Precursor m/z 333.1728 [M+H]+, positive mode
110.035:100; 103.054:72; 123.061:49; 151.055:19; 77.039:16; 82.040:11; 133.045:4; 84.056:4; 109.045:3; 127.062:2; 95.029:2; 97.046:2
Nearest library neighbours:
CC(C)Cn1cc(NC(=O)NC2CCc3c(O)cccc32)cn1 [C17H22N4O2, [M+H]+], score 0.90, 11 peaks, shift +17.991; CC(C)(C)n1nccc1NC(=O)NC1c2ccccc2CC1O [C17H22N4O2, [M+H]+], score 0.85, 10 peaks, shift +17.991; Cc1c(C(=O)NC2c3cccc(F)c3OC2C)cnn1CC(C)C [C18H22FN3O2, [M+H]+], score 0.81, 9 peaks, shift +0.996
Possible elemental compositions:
C16H28O5S (-0.7 ppm), C17H21FN4O2 (+2.0 ppm), C17H29FOS2 (+3.4 ppm); 40 CHNOPSFCl formulas within 10 ppm
Which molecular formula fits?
C17H21FN4O2
Exercise: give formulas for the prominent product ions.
151.055 C9H8FO+, 123.061 C8H8F+, 110.035 C4H4N3O+, 103.054 C8H7+, 77.039 C6H5+
Any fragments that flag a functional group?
109.045 = fluorobenzyl; 77.039 = phenyl
Can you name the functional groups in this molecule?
urea; benzene ring; pyrazole; aryl fluoride
Annotation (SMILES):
CC(C)(C)n1cc(NC(=O)NC2CCOc3ccc(F)cc32)cn1
MS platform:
Bruker timsTOF Pro 2
Energy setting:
60 eV
Collision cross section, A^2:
186.9
